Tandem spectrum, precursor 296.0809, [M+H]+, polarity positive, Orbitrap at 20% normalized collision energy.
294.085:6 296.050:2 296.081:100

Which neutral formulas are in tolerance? C14H9F4N3 (+1.2 ppm), C9H7F2N9O (-1.8 ppm), C19H9N3O (-3.2 ppm), C11H16ClF2N3S (+5.0 ppm); 24 CHNOPSFCl formulas within 5 ppm
Suggest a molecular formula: C14H9F4N3
Unsaturation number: 10
Resolved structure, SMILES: N#Cc1ccc(NCc2cc(F)cc(C(F)(F)F)c2)cn1
